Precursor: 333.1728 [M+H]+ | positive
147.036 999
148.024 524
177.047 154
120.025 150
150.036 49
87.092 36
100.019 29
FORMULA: C17H21FN4O2
FRAGMENTS: 177.047 C9H6FN2O+, 147.036 C8H4FN2+, 87.092 C4H11N2+
SMILES: N1(C(C)C)CCN(C(=O)Cn2cnc3ccc(F)cc3c2=O)CC1
NAME: 6-fluoro-3-{2-oxo-2-[4-(propan-2-yl)piperazin-1-yl]ethyl}-3,4-dihydroquinazolin-4-one
INSTRUMENT: Bruker timsTOF Pro 2
COLLISION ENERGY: 60 eV
CCS: 172.3
